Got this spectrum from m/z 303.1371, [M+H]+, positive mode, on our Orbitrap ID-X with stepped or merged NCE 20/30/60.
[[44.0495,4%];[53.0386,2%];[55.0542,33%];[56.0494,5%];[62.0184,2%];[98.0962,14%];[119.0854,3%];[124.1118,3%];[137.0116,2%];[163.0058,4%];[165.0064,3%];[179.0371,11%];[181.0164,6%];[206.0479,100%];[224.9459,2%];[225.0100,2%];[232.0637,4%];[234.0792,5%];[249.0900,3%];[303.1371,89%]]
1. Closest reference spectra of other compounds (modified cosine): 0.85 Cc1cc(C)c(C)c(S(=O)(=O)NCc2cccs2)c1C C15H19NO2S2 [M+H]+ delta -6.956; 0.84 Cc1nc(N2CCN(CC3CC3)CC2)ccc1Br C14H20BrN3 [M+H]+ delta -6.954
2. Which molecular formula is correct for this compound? C16H19ClN4
3. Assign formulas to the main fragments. 206.0479 C10H9ClN3+, 98.0962 C6H12N+, 55.0542 C4H7+
4. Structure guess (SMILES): Clc1ccc2nc(N3CCN(C4CCC4)CC3)cnc2c1
